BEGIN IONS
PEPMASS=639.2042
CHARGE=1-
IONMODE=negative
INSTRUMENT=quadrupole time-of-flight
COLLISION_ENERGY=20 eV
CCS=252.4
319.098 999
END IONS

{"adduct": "[2M-H]-", "formula": "C13H16N6O2S"}
